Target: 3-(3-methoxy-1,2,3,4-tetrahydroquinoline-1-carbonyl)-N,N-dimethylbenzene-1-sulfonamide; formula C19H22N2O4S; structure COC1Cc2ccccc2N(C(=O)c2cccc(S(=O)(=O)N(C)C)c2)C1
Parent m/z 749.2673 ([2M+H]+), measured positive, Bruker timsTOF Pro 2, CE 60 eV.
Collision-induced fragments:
105.033/20
132.081/76
168.996/97
212.039/999
234.092/47
CCS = 259.0
